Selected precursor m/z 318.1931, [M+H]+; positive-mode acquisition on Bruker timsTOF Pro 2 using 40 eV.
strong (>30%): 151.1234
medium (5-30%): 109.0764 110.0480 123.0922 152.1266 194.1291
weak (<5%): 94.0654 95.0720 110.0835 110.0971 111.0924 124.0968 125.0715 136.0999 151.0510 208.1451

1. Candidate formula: C16H23N5O2
2. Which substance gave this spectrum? 1-(2-methoxypyridin-3-yl)-3-[1-(1,3,5-trimethyl-1H-pyrazol-4-yl)propan-2-yl]urea
3. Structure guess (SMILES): COc1ncccc1NC(=O)NC(C)Cc1c(C)nn(C)c1C
